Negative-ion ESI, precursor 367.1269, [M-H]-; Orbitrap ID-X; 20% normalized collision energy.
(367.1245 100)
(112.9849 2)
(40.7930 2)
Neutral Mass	368.1336
Formula	C21H18F2N2O2
